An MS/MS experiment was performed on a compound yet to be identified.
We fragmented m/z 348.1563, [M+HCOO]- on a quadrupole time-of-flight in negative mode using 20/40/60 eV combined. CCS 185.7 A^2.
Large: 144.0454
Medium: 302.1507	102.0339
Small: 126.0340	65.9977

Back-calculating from [M+HCOO]-, 348.1563 - 44.9982 yields a neutral mass of 303.1581 Da.
Taking C16H21N3O3 from the 22 candidates at 10 ppm (-0.6 ppm error, RDBE 8).
Major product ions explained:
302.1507 C16H20N3O3-, loss of formic acid from the adduct (CH2O2)
144.0454 C9H6NO-, loss of C8H16N2O4
Best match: C(C)(C)C(CO)NC(=O)NCc1cc(-c2ccccc2)on1 [C16H21N3O3]
